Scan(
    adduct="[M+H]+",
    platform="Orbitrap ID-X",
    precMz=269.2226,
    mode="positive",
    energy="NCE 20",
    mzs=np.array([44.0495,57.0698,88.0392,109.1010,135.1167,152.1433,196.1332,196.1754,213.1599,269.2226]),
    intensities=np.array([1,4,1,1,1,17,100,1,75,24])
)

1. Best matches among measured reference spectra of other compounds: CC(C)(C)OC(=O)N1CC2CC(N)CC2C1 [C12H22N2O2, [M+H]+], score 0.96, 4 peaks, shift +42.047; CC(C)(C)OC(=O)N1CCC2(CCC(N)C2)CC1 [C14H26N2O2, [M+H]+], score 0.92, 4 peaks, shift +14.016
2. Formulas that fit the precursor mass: C15H28N2O2 (+0.9 ppm)
3. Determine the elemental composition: C15H28N2O2
4. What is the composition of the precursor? C15H29N2O2+
5. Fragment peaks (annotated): 213.1599 C11H21N2O2+; 196.1332 C11H18NO2+; 152.1433 C10H18N+; 57.0698 C4H9+
6. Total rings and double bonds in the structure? 3
7. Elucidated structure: CC(C)(C)OC(=O)N1CCC2(CCC(N)CC2)CC1
